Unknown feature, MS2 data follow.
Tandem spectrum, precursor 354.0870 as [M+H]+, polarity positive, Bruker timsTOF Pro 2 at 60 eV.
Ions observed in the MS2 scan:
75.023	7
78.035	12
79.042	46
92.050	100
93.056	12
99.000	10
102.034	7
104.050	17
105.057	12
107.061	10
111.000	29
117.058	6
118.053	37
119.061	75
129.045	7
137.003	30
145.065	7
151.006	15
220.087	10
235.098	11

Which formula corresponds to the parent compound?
C16H12ClN7O
Structure, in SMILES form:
c1(Cc2ccccn2)nnnn1Cc1nc(-c2ccc(Cl)cc2)no1
